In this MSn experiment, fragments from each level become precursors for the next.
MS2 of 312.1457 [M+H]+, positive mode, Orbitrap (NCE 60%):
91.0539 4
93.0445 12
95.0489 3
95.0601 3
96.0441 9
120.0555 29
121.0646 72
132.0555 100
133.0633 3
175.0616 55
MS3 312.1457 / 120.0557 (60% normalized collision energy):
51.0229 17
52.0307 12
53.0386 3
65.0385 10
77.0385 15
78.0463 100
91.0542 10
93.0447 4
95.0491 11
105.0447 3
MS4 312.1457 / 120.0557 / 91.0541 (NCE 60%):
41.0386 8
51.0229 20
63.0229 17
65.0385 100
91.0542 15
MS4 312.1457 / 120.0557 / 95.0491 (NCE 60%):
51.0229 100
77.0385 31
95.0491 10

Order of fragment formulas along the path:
C16H18N5O2+, minus C10H12N2O2 gives C6H6N3+
Chemical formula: C16H17N5O2
What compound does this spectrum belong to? 1-(4-methoxybenzyl)-3-([1,2,4]triazolo[4,3-a]pyridin-3-ylmethyl)urea
Give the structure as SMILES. COc1ccc(CNC(=O)NCc2nnc3ccccn23)cc1
